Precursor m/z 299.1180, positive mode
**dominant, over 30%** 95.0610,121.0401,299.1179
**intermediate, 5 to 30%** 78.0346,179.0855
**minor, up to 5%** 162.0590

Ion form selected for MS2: [M+H]+. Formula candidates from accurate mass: C12H18N4O3S (+2.6 ppm), C17H15FN2O2 (-3.5 ppm), C15H14F4N2 (+4.7 ppm), C18H19O2P (-5.2 ppm), C19H19ClO (-5.8 ppm); 37 CHNOPSFCl formulas within 10 ppm. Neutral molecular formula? C12H18N4O3S. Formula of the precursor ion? C12H19N4O3S+. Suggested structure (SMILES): CS(=O)(=O)N1CCC(NC(=O)Nc2ccncc2)CC1. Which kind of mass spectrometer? Bruker timsTOF Pro 2. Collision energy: stepped 20/40/60 eV. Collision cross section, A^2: 168.3.
